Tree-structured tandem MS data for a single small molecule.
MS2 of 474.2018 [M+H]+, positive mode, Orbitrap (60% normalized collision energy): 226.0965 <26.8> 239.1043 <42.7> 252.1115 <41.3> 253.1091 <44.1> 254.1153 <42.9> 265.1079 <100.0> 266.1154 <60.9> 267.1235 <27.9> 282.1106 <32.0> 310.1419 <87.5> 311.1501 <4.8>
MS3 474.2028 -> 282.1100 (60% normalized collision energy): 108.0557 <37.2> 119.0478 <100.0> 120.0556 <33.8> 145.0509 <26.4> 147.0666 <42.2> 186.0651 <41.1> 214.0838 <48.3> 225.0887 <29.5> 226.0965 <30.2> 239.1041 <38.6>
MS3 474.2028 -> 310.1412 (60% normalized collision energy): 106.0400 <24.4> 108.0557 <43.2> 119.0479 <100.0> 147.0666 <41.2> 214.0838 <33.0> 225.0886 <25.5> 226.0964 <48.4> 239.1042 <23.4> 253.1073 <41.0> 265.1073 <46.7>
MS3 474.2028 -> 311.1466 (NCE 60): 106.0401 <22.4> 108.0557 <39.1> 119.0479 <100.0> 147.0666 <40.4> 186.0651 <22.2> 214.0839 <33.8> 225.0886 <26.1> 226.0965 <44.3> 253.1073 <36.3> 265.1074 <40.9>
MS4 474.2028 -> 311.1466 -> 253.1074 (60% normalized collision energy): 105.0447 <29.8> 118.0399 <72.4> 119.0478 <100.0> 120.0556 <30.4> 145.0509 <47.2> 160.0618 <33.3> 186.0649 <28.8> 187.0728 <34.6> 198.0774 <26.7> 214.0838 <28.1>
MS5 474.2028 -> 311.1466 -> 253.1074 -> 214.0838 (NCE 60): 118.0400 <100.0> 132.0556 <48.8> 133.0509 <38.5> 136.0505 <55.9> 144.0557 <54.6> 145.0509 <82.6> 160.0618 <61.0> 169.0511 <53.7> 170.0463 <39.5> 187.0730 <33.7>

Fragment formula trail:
C20H28N9O3S+ -(C7H16N2O2S)-> C13H12N7O+
C20H28N9O3S+ -(C5H12N2O2S)-> C15H16N7O+
formula	C20H27N9O3S
smiles	CS(=O)(=O)N1CCN(Cc2cn3cc(-c4cnc(N)nc4)nc(N4CCOCC4)c3n2)CC1
